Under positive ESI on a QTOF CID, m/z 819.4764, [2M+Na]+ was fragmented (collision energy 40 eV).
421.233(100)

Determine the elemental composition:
C21H30N6O2
What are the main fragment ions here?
421.233 C21H30N6NaO2+
